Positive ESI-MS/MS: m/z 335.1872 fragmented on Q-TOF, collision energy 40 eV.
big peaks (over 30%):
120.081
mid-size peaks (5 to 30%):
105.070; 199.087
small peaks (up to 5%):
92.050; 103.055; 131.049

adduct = [M+H]+
formula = C20H22N4O
name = N-[2-(3-methylpyridin-2-yl)ethyl]-1-(2-phenylethyl)-1H-pyrazole-3-carboxamide
smiles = Cc1cccnc1CCNC(=O)c1ccn(CCc2ccccc2)n1
